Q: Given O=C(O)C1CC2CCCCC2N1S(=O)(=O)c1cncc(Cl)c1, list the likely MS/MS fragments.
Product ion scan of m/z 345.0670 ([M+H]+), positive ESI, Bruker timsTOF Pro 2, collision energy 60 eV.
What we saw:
mz,intensity
78.035,10
79.055,12
81.071,9
87.000,7
95.086,77
105.070,12
111.997,5
113.003,100
114.011,26
122.097,28
130.005,6
192.985,4
Collision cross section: 175.1
